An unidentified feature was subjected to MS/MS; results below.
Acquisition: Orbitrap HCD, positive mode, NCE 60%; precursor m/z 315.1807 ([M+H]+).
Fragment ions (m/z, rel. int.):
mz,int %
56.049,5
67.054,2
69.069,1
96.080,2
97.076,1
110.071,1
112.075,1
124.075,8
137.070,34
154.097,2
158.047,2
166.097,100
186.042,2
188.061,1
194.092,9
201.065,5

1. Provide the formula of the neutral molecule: C17H22N4O2
2. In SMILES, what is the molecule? CCc1nc(N)n(CC(=O)Nc2cccc(C)c2C)c(=O)c1C
